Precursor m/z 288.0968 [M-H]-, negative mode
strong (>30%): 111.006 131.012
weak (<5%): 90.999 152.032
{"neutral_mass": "289.1038", "formula": "C12H14F3N3O2", "rdbe": "6", "name": "N-{2-[(dimethylcarbamoyl)amino]ethyl}-2,4,5-trifluorobenzamide", "smiles": "CN(C)C(=O)NCCNC(=O)c1cc(F)c(F)cc1F", "instrument": "Bruker timsTOF Pro 2", "collision_energy": "40 eV", "ccs": "161.6"}
